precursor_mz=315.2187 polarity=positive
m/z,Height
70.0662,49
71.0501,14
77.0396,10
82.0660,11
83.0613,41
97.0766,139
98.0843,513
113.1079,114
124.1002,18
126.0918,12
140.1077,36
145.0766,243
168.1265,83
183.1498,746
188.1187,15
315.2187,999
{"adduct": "[M+H]+", "candidate_formulas": "C15H27FN4O2 (-1.2 ppm), C10H28ClFN8 (+1.5 ppm), C18H26N4O (+2.4 ppm), C8H27FN10S (-3.4 ppm); 13 CHNOPSFCl formulas within 10 ppm", "formula": "C18H26N4O", "precursor_ion": "C18H27N4O+", "fragments": "183.1498 C10H19N2O+, 168.1265 C9H16N2O+, 145.0766 C9H9N2+, 113.1079 C6H13N2+, 98.0843 C5H10N2+, 97.0766 C5H9N2+, 83.0613 C4H7N2+, 70.0662 C4H8N+", "rdbe": "8", "smiles": "Cn1c(CN2CCN(CC3CCCO3)CC2)nc2ccccc21", "instrument": "Bruker timsTOF Pro 2", "collision_energy": "20/40/60 eV combined", "ccs": "173.7"}
